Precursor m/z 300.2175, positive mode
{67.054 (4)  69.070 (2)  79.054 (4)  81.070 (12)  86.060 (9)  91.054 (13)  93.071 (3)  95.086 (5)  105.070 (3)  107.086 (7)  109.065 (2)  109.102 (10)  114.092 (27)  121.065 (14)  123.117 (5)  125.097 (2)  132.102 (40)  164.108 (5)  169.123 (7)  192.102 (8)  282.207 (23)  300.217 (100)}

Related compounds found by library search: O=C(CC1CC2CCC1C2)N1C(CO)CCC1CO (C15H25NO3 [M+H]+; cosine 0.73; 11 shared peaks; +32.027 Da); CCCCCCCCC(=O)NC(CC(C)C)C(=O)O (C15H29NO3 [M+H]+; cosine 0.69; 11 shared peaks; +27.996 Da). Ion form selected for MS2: [M+H]+. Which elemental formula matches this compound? C16H29NO4. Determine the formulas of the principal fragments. 282.207 C16H28NO3+, 132.102 C6H14NO2+, 121.065 C8H9O+, 114.092 C6H12NO+, 91.054 C7H7+. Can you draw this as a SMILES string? O=C(CC1CCOC(C(C)C)C1)N1CCOC(C(C)O)C1. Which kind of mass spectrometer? Bruker timsTOF Pro 2. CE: 20/40/60 eV combined. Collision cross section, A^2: 174.9.
